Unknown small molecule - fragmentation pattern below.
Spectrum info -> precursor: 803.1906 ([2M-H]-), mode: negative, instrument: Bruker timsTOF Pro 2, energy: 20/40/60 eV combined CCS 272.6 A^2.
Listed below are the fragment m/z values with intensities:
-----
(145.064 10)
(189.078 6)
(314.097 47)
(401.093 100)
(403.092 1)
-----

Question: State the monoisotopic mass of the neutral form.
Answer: 402.0998
Question: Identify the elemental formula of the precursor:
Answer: C36H35N8O10S2-
Question: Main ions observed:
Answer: 189.078 C9H9N4O-
Question: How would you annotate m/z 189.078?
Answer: C9H9N4O-
Question: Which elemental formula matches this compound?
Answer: C18H18N4O5S
Question: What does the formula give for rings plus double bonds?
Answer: 12
Question: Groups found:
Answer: carboxylic acid; aniline nitrogen; sulfonamide; benzene ring
Question: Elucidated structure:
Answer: [nH]1ncn(-c2cccc(NS(=O)(=O)c3ccc(C)c(C(=O)O)c3C)c2C)c1=O
Question: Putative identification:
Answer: 2,6-dimethyl-3-{[2-methyl-3-(5-oxo-4,5-dihydro-1H-1,2,4-triazol-4-yl)phenyl]sulfamoyl}benzoic acid
